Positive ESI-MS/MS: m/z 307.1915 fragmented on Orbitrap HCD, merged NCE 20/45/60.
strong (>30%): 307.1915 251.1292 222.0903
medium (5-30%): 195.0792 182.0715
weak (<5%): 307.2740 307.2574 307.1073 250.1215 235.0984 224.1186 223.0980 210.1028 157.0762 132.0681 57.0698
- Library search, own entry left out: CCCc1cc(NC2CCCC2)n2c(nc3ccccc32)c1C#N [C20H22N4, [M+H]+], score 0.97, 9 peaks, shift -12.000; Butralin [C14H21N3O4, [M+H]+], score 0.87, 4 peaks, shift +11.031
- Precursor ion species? [M+H]+
- Neutral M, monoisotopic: 306.1844
- Which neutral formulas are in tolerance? C9H20F2N10 (+0.6 ppm), C19H22N4 (-0.7 ppm), C11H26N6O2S (+1.4 ppm), C18H26O4 (+3.6 ppm), C16H28F2OS (+4.3 ppm); 9 CHNOPSFCl formulas within 5 ppm
- So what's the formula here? C19H22N4
- Label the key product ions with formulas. 251.1292 C15H15N4+, 222.0903 C13H10N4+
- Assigned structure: c1c(CCC)c(C#N)c2nc3ccccc3n2c1NC(C)CC
